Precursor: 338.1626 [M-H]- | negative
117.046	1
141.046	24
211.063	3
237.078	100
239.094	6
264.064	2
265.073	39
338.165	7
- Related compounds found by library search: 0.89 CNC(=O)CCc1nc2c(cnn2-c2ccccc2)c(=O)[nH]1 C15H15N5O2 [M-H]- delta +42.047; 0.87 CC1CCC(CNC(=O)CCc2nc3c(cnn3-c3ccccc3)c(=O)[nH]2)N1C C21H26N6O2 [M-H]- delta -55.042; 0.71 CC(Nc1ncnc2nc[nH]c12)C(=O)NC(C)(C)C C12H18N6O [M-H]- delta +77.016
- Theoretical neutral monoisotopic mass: 339.1695
- Formula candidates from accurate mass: C18H21N5O2 (+1.0 ppm), C12H23F2N5O4 (-5.7 ppm), C10H26ClN9S (-6.4 ppm), C12H26ClN5O4 (+7.5 ppm), C15H25N5O2S (-8.9 ppm); 33 CHNOPSFCl formulas within 10 ppm
- What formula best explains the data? C18H21N5O2
- Identify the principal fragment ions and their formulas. 265.073 C14H9N4O2-; 239.094 C13H11N4O-; 237.078 C13H9N4O-
- Structure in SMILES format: CC(C)CNC(=O)CCc1nc2c(cnn2-c2ccccc2)c(=O)[nH]1
- Instrument: Bruker timsTOF Pro 2
- Which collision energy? 40 eV
- Collision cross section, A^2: 185.6
